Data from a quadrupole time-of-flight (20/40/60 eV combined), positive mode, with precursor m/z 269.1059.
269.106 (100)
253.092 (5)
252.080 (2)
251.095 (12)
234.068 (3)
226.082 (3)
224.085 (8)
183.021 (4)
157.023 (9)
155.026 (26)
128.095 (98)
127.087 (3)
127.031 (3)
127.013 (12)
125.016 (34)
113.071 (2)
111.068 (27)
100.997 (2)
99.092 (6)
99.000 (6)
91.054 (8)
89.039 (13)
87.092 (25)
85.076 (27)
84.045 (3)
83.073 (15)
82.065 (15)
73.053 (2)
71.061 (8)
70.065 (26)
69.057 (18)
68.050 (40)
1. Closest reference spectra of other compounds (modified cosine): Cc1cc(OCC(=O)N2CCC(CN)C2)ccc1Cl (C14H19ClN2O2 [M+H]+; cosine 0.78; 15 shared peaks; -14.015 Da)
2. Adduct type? [M+H]+
3. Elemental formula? C13H17ClN2O2
4. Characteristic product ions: 125.016 = chlorobenzyl, 70.065 = pyrrolinium (proline/pyrrolidine immonium)
5. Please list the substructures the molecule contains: amide, primary amine, benzene ring, pyrrolidine, aryl chloride
6. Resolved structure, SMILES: Cc1cc(Cl)ccc1OCC(=O)N1CCC(N)C1
